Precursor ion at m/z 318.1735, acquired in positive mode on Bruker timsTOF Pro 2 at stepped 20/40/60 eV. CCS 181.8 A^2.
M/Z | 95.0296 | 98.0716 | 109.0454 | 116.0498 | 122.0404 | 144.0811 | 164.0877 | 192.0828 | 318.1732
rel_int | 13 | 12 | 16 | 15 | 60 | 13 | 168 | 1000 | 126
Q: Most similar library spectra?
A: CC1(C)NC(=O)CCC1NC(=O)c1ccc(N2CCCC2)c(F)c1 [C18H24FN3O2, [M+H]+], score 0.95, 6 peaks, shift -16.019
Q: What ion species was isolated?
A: [M+H]+
Q: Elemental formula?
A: C16H20FN5O
Q: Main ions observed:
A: 192.0828 C11H11FNO+; 164.0877 C10H11FN+; 122.0404 C7H5FN+
Q: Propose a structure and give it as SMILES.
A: Cc1nnc(CNC(=O)c2ccc(N3CCCC3)c(F)c2)n1C
